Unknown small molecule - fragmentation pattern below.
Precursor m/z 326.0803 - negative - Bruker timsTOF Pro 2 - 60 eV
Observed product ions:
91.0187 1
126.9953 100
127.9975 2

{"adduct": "[M-H]-", "formula": "C15H18ClNO5", "smiles": "O=C(O)CN(C(=O)COc1ccc(Cl)cc1)C1CCOCC1"}
